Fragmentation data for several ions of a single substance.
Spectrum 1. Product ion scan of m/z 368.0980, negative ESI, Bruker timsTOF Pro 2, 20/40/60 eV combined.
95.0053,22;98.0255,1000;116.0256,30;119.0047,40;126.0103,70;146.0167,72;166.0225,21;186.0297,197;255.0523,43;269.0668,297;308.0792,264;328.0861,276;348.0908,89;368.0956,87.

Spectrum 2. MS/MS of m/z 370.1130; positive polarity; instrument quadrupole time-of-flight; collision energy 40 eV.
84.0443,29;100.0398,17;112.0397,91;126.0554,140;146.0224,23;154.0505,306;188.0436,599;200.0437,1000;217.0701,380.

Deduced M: 369.1053 from 368.0980 as [M-H]-; 369.1057 from 370.1130 as [M+H]+.
{"formula": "C15H14F3N5O3", "fragments": "from the [M+H]+ precursor, 217.0701 C8H8F3N4+; 200.0437 C8H5F3N3+; 188.0436 C7H5F3N3+; 154.0505 C7H8NO3+; 126.0554 C6H8NO2+", "smiles": "c1c(C(F)(F)F)ccc2nnc(CNC(=O)CCN3C(=O)CCC3=O)n12"}
